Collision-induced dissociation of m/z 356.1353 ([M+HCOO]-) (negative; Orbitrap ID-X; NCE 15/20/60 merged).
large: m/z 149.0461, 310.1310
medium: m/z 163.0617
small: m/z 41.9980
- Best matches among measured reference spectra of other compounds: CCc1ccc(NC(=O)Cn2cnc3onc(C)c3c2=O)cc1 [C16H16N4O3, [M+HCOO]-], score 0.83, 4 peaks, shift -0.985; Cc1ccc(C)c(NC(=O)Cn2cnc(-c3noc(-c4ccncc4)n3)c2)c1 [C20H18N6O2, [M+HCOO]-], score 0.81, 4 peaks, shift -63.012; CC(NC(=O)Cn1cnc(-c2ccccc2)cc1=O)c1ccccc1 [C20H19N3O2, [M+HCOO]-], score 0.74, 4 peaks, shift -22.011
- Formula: C16H17N5O2
- Which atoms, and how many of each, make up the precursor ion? C17H18N5O4-
- Assigned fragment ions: 163.0617 C7H7N4O-; 149.0461 C6H5N4O-
- What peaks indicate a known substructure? 41.9980 = cyanate
- Can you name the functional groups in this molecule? amide, benzene ring, pyrazole, pyrimidine
- Output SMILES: O=c1c2cnn(C)c2ncn1CC(=O)Nc1ccc(C)c(C)c1
- Known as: N-(3,4-dimethylphenyl)-2-{1-methyl-4-oxo-1H,4H,5H-pyrazolo[3,4-d]pyrimidin-5-yl}acetamide
